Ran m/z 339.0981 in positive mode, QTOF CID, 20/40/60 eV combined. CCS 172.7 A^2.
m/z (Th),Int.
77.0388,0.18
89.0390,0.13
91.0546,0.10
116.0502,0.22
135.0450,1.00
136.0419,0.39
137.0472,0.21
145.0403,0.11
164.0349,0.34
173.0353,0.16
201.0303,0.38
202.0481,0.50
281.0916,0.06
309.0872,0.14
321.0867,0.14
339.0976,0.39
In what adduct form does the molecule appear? [M+H]+
Neutral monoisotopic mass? 338.0903
Candidate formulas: C11H19F5N2S2 (-0.5 ppm), C14H10F4N6 (+1.5 ppm), C18H14N2O5 (+1.6 ppm), C10H15F5N2O5 (+2.1 ppm), C16H11FN6O2 (-5.7 ppm); 96 CHNOPSFCl formulas within 10 ppm
What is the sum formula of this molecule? C18H14N2O5
MS2 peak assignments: 201.0303 C10H5N2O3+; 164.0349 C8H6NO3+; 137.0472 C7H7NO2+; 136.0419 C7H6NO2+; 116.0502 C8H6N+
Diagnostic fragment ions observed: 77.0388 = phenyl
Deduced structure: COc1ccccc1-c1cc(C(=O)Nc2ccc3c(c2)OCO3)no1
So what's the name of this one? N-(1,3-dioxaindan-5-yl)-5-(2-methoxyphenyl)-1,2-oxazole-3-carboxamide
